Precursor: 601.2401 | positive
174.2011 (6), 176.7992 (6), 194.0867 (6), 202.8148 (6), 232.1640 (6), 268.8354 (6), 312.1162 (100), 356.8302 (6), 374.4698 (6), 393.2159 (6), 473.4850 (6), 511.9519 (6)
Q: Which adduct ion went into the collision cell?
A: [2M+Na]+
Q: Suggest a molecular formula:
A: C15H19N3OS
Q: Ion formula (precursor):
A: C30H38N6NaO2S2+
Q: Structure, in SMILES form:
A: Cn1cccc1C(=O)NCCc1nc2c(s1)CCCC2
Q: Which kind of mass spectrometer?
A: Bruker timsTOF Pro 2
Q: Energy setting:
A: 40 eV
Q: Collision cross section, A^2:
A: 237.0
